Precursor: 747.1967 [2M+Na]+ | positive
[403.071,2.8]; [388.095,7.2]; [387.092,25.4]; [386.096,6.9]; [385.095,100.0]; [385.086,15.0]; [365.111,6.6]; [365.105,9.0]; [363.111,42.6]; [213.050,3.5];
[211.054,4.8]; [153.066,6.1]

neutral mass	362.1033
formula	C18H19ClN2O4
precursor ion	C36H38Cl2N4NaO8+
fragments	153.066 C7H9N2O2+
smiles	CCC(NC(=O)c1cc(C2CC2)on1)(C(=O)OC)c1ccc(Cl)cc1
name	methyl 2-(4-chlorophenyl)-2-[(5-cyclopropyl-1,2-oxazol-3-yl)formamido]butanoate
instrument	Bruker timsTOF Pro 2
collision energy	20 eV
ccs	264.6
